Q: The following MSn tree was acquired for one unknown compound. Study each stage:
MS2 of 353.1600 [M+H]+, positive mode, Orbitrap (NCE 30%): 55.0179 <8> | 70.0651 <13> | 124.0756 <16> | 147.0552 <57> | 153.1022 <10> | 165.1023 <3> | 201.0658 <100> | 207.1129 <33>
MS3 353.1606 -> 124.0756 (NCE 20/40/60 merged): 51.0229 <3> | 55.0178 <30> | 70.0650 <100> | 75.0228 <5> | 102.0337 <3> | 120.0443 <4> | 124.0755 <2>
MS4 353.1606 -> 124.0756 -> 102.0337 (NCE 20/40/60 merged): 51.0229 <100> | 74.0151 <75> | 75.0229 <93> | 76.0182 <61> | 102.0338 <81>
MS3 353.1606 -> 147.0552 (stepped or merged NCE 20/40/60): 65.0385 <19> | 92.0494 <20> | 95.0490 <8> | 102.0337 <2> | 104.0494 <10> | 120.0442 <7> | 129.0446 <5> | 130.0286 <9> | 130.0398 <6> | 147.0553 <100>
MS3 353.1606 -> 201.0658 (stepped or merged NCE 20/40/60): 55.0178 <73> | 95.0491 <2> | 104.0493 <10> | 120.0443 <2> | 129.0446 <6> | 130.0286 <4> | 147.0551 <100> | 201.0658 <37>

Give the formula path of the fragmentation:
C19H21N4O3+ -(C12H11N3O2)-> C7H10NO+ -(H6O)-> C7H4N+
C19H21N4O3+ -(C11H14N2O2)-> C8H7N2O+
C19H21N4O3+ -(C8H12N2O)-> C11H9N2O2+
Which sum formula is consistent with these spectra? C19H20N4O3. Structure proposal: Cc1cc(C2CCCN2C(=O)CCn2cnc3ccccc3c2=O)no1.
